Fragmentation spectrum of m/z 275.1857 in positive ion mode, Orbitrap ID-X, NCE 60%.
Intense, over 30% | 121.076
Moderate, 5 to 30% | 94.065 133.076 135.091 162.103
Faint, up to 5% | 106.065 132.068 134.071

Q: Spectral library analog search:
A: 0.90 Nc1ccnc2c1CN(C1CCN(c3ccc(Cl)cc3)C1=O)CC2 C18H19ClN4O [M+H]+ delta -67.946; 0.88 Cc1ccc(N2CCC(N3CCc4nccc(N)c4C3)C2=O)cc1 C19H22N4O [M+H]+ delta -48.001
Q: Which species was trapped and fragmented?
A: [M+H]+
Q: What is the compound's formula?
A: C15H22N4O
Q: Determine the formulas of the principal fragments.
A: 162.103 C9H12N3+, 135.091 C8H11N2+, 133.076 C8H9N2+, 132.068 C8H8N2+, 121.076 C7H9N2+, 106.065 C7H8N+, 94.065 C6H8N+
Q: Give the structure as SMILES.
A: Nc1ccnc2c1CN(CC(=O)NCC1CCC1)CC2
